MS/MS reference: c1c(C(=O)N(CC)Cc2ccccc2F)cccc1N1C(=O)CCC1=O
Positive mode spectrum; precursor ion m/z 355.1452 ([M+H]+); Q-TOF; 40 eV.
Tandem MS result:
83.029 4
109.045 100
132.045 2
174.055 3
201.066 9
202.050 13
CCS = 182.9
